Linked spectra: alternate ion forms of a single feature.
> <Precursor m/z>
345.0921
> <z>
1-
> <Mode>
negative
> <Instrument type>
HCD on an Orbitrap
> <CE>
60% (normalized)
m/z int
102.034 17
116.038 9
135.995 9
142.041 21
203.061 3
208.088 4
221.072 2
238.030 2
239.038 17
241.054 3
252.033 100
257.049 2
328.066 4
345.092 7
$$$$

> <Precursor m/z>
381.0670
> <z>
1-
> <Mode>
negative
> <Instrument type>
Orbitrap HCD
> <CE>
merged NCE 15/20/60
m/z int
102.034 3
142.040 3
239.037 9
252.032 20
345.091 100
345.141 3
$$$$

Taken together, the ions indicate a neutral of 346.0994 from 345.0921 as [M-H]-, 346.0976 from 381.0670 as [M+Cl]-.
- Deduce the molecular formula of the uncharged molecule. C20H15ClN4
- Interpreted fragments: from the [M+Cl]- precursor, 345.091 C20H14ClN4-; 252.032 C14H7ClN3-
- 2D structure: c1ccncc1CNc1nc(-c2ccc(Cl)cc2)nc2ccccc12
